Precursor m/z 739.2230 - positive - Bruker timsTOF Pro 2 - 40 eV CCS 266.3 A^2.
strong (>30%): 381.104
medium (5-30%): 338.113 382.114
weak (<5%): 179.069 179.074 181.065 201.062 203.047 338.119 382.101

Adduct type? [2M+Na]+
MONOISOTOPIC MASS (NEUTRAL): 358.1165
What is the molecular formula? C18H18N2O6
Any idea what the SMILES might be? CC(NC(=O)c1ccc2c(n1)OCCO2)c1ccc(OCC(=O)O)cc1
